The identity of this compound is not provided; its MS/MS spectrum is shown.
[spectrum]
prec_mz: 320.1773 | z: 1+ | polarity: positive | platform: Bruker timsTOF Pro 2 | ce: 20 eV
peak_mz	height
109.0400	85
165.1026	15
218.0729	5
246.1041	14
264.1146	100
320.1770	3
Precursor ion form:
[M+H]+
Write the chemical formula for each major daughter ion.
264.1146 C13H15FN3O2+, 165.1026 C9H13N2O+, 109.0400 C5H5N2O+
m/z 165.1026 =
C9H13N2O+
Identify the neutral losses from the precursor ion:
C4H8 (butene) to 264.1146
Molecular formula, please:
C17H22FN3O2
Structure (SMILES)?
CCOc1ccc(F)cc1NC(=O)c1cc(C)n(C(C)(C)C)n1
